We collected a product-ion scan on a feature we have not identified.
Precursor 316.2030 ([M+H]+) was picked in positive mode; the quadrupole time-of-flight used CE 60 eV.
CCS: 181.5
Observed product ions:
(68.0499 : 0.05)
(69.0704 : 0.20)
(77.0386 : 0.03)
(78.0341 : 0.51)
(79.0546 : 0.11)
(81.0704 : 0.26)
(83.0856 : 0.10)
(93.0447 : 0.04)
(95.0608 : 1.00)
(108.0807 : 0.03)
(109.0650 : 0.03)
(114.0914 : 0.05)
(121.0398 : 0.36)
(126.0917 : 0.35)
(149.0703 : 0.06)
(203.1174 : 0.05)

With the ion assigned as [M+H]+, the free molecule has mass 316.2030 - 1.0073 = 315.1957.
Tolerance 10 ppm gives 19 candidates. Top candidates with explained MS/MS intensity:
C15H26FN3O3 -0.3 ppm, 86%
C18H25N3O2 +3.3 ppm, 100%
C11H22FN9O +8.2 ppm, 100%
Candidate C18H25N3O2 preferred (+3.3 ppm, RDBE 8); candidates such as C11H22FN9O achieve the same coverage only with more heteroatom kinds.
Fragment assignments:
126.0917 C7H12NO+, loss of C11H14N2O
121.0398 C6H5N2O+, loss of C12H21NO
95.0608 C5H7N2+, loss of C13H19NO2
81.0704 C6H9+, loss of C12H17N3O2
79.0546 C6H7+, loss of C12H19N3O2
78.0341 C5H4N+, loss of C13H22N2O2
69.0704 C5H9+, loss of C13H17N3O2
ID: O=C(Nc1cccnc1)C1CCC(NC(=O)C2CCCC2)CC1  FORMULA: C18H25N3O2
